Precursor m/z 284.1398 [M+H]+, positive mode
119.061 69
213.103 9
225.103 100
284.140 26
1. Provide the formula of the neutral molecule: C16H17N3O2
2. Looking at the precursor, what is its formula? C16H18N3O2+
3. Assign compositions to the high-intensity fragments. 225.103 C14H13N2O+, 213.103 C13H13N2O+, 119.061 C7H7N2+
4. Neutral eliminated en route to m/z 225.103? C2H5NO
5. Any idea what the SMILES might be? CC(=O)NCc1ccc(N(C)C(=O)c2ccncc2)cc1
6. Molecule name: N-[4-(acetamidomethyl)phenyl]-N-methylpyridine-4-carboxamide
7. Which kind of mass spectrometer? Bruker timsTOF Pro 2
8. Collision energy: 20 eV
9. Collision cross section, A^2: 161.4
